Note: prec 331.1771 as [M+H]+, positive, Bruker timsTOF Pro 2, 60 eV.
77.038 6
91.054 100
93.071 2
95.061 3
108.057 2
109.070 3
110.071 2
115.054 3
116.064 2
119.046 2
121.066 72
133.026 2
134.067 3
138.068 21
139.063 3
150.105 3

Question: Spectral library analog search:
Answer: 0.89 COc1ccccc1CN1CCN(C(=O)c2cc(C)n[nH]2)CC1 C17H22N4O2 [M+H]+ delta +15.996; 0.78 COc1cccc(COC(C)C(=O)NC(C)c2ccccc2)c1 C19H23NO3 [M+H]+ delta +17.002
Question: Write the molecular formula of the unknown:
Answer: C17H22N4O3
Question: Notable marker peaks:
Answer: 77.038 = phenyl
Question: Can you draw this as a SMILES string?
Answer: COc1ccccc1C(C)(C)NC(=O)C(=O)Nc1cc(C)n(C)n1
Question: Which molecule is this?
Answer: N-(1,5-dimethyl-1H-pyrazol-3-yl)-N'-[2-(2-methoxyphenyl)propan-2-yl]ethanediamide
